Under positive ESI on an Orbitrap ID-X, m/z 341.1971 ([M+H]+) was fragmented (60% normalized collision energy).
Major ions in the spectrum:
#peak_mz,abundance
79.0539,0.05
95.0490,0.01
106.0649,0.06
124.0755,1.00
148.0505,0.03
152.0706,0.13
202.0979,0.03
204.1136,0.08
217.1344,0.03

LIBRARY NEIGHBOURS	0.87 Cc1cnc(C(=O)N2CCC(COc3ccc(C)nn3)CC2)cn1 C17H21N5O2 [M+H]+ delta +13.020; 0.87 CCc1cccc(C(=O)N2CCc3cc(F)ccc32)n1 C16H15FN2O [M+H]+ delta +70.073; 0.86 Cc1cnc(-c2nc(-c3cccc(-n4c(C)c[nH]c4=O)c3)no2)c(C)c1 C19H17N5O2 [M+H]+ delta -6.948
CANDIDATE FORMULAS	C19H24N4O2 (-0.3 ppm), C10H26FN8O2P (-0.6 ppm), C19H32OS2 (+1.1 ppm), C11H28N6O4S (+1.6 ppm), C12H21FN10O (+4.2 ppm); 18 CHNOPSFCl formulas within 5 ppm
FORMULA	C19H24N4O2
GROUPS	amide; pyridine; piperidine
SMILES	Cc1cnc(C(=O)N2CCCCC2c2nnc(C3CCC3)o2)c(C)c1
